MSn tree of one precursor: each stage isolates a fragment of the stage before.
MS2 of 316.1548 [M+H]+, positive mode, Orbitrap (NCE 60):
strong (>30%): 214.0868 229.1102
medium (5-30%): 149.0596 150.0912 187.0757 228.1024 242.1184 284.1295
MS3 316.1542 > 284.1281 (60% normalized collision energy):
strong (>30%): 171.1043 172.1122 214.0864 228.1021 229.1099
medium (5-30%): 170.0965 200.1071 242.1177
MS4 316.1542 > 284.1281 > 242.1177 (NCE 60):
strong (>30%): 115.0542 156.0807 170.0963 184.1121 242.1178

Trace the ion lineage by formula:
C18H22NO4+ -(CH4O)-> C17H18NO3+ -(C2H2O)-> C15H16NO2+
Q: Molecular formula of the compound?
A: C18H21NO4
Q: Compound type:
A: Alkaloids and derivatives / Cephalotaxus alkaloids
Q: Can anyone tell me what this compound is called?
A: Cephalotaxine
Q: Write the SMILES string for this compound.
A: C1Cc2cc3c(cc2C2C(O)C(OC)=CC24CCCN14)OCO3
Q: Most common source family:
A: Taxaceae
